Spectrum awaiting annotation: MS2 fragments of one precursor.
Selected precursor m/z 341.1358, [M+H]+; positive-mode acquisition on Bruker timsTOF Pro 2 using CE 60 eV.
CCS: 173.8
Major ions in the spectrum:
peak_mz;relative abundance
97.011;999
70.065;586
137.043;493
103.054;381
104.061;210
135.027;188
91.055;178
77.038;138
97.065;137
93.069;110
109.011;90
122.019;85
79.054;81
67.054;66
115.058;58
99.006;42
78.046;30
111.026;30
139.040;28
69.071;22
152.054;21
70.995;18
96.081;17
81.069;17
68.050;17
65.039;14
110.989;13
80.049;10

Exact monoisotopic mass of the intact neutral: 340.1279
Annotate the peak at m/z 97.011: C5H5S+
What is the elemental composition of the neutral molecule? C16H24N2O2S2
Structural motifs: urea, thioether, pyrrolidine, thiophene
Assigned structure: CSC1(CNC(=O)N2CCCC2c2cccs2)CCOCC1
Identified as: N-{[4-(methylsulfanyl)oxan-4-yl]methyl}-2-(thiophen-2-yl)pyrrolidine-1-carboxamide
